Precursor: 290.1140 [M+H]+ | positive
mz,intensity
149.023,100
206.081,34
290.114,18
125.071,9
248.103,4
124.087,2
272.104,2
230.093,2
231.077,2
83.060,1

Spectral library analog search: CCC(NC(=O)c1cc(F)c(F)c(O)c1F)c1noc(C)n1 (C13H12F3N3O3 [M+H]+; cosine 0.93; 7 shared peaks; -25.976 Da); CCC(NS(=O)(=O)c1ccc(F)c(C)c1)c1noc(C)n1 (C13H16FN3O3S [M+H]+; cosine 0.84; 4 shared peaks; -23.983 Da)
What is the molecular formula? C14H15N3O4
Annotation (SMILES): CCC(NC(=O)c1cccc(C(=O)O)c1)c1noc(C)n1
What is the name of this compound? 3-{[1-(5-methyl-1,2,4-oxadiazol-3-yl)propyl]carbamoyl}benzoic acid
Which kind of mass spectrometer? Orbitrap ID-X
Collision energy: 15% (normalized)
